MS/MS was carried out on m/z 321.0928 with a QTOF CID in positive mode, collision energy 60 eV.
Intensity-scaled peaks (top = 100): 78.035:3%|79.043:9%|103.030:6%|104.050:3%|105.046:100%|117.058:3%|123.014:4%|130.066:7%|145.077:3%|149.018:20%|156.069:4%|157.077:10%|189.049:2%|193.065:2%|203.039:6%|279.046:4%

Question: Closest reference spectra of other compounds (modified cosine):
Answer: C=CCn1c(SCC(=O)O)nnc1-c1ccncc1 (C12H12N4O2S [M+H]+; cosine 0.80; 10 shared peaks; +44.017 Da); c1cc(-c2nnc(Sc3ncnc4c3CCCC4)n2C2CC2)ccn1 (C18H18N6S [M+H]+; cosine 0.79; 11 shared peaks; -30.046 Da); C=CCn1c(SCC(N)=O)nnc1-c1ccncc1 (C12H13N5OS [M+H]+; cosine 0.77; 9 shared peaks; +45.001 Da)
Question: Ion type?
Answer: [M+H]+
Question: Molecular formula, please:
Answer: C16H12N6S
Question: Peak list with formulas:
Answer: 105.046 C6H5N2+; 103.030 C6H3N2+; 79.043 C5H5N+
Question: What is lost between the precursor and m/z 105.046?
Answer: C10H8N4S
Question: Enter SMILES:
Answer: N#Cc1ccc(Sc2nnc(-c3ccncc3)n2C2CC2)nc1
